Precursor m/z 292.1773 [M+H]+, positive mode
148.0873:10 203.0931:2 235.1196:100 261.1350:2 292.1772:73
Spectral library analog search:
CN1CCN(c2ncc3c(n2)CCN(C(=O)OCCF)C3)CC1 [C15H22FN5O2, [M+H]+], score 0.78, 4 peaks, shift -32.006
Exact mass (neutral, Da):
291.1695
Formula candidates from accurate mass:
C14H21N5O2 (+1.7 ppm), C14H29NOS2 (+3.3 ppm), C12H26N3O3P (-4.0 ppm), C13H26ClN3O2 (-4.6 ppm); 9 CHNOPSFCl formulas within 10 ppm
Which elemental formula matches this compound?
C14H21N5O2
Total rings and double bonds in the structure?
7
Enter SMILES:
COC(=O)N1CCc2nc(N3CCN(C)CC3)ncc2C1
Name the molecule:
methyl 2-(4-methylpiperazin-1-yl)-5H,6H,7H,8H-pyrido[4,3-d]pyrimidine-6-carboxylate
Which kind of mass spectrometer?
Bruker timsTOF Pro 2
Collision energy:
20 eV
Collision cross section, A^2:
177.8
